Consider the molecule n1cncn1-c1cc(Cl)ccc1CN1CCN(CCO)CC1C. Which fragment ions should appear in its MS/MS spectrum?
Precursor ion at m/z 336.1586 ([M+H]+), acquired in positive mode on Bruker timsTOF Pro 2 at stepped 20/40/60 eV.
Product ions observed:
88.0766 3
103.0429 4
113.1080 5
130.0529 3
143.1184 2
157.0641 44
165.0221 5
192.0328 31
336.1587 100
Collision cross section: 178.2
